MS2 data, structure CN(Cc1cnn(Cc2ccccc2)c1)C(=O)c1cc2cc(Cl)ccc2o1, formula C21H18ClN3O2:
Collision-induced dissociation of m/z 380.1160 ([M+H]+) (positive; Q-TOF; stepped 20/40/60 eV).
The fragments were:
• (81.0450, 8) (C4H5N2+)
• (91.0546, 100) (C7H7+)
• (171.0923, 9) (C11H11N2+)
• (178.9900, 11) (C9H4ClO2+)
• (222.0320, 6) (C11H9ClNO2+)
• (300.0791, 5)
• (380.1169, 41) (C21H19ClN3O2+)
CCS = 200.7
